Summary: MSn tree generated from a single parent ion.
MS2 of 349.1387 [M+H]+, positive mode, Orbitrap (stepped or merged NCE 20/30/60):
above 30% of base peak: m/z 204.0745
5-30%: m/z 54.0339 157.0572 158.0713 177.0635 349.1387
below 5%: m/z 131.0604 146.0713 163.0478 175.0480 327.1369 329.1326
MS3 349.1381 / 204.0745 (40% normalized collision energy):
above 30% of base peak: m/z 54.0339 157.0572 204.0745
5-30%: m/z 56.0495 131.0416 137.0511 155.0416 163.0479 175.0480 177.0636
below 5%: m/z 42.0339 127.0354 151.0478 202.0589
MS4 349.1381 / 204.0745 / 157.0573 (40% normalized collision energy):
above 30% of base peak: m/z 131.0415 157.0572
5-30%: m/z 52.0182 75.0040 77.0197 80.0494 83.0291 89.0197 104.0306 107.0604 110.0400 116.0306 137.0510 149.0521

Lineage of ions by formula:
C16H16F3N6+, minus C8H7N3 gives C8H9F3N3+, minus CH2FN gives C7H7F2N2+
1. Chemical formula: C16H15F3N6
2. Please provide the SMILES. FC(F)(F)c1cc2n(n1)CCN(Cc1nncn1-c1ccccc1)C2
